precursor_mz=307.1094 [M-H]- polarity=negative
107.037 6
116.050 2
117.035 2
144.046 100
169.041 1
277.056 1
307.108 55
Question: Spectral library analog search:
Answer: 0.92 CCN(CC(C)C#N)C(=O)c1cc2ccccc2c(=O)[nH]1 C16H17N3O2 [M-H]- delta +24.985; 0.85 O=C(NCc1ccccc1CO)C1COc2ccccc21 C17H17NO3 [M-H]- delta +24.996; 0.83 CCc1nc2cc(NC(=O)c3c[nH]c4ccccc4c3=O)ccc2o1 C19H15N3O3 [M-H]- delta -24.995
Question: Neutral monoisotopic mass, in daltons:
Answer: 308.1161
Question: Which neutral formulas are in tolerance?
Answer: C18H16N2O3 (+1.9 ppm), C8H17FN8O2S (-4.0 ppm), C17H21ClO3 (-4.0 ppm), C13H17ClN6O (+4.7 ppm); 45 CHNOPSFCl formulas within 10 ppm
Question: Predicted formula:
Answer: C18H16N2O3
Question: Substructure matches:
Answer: amide; benzene ring; pyridine
Question: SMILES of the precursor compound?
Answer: CCOc1cccc(NC(=O)c2c[nH]c(=O)c3ccccc23)c1
Question: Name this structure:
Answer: N-(3-ethoxyphenyl)-1-oxo-1,2-dihydroisoquinoline-4-carboxamide
Question: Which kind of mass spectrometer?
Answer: Bruker timsTOF Pro 2
Question: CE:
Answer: stepped 20/40/60 eV
Question: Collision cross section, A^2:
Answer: 184.7
